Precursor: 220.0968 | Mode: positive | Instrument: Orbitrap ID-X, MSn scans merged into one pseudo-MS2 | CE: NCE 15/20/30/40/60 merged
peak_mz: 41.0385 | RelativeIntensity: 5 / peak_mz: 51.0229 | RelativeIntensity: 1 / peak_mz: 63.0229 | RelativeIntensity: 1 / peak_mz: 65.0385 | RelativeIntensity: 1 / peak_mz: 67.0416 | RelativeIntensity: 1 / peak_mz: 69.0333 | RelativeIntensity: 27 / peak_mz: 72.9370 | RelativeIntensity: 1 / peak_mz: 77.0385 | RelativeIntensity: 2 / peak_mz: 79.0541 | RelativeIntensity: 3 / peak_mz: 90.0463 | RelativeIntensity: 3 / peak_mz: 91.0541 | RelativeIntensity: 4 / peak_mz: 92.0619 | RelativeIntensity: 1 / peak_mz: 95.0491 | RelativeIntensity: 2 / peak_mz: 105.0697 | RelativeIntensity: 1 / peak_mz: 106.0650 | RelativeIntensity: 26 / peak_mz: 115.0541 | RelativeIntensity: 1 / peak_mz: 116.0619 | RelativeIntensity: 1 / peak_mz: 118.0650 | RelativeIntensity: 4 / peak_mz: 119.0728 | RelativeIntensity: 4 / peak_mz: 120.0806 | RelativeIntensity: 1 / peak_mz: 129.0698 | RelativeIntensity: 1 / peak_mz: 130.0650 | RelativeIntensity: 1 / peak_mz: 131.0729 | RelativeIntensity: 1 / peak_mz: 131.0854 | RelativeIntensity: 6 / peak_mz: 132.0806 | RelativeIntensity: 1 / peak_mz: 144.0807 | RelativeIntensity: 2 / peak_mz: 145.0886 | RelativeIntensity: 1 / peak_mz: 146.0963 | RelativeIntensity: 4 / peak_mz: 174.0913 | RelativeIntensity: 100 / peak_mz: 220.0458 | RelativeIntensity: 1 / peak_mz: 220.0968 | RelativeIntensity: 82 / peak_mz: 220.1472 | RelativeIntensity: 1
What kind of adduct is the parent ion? [M+H]+
Which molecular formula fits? C12H13NO3
Major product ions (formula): 174.0913 C11H12NO+, 131.0854 C10H11+, 106.0650 C7H8N+, 69.0333 C4H5O+, 41.0385 C3H5+
Note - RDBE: 7
Give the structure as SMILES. O=C(O)Cc1ccc(N2CCCC2=O)cc1
